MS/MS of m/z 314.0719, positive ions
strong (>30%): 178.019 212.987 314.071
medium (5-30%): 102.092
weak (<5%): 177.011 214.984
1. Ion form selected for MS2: [M+H]+
2. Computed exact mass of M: 313.0636
3. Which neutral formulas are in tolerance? C9H6F3N9O (-0.4 ppm), C15H17Cl2NO2 (+3.2 ppm), C9H17FN3O4PS (-4.8 ppm); 65 CHNOPSFCl formulas within 10 ppm
4. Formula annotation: C15H17Cl2NO2
5. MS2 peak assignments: 212.987 C10H7Cl2O+, 102.092 C5H12NO+
6. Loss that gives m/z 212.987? C5H11NO
7. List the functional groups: amide, benzene ring, aryl chloride
8. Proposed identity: 2-(2,3-dichlorophenyl)-N-[(oxolan-3-yl)methyl]cyclopropane-1-carboxamide
9. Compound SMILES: c1(C2CC2C(=O)NCC2CCOC2)cccc(Cl)c1Cl
10. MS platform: Bruker timsTOF Pro 2
11. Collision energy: 20 eV
